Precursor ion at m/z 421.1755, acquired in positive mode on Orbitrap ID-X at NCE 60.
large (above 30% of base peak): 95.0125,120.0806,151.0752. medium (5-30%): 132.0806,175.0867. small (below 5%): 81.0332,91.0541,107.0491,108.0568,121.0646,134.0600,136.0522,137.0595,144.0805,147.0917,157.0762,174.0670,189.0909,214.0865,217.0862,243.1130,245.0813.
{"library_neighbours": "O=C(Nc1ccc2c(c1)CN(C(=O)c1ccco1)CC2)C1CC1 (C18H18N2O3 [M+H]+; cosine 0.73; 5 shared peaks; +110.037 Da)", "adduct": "[M+H]+", "neutral_mass": "420.1685", "candidate_formulas": "C16H34ClFN2O3S2 (-0.3 ppm), C24H24N2O5 (-0.7 ppm), C14H33N2O8PS (-3.1 ppm); 83 CHNOPSFCl formulas within 5 ppm", "formula": "C24H24N2O5", "groups": "amide; methoxy; benzene ring; furan", "smiles": "O=C(Cc1ccc(OC)c(OC)c1)Nc1ccc2c(c1)CN(C(=O)c1ccco1)CC2"}
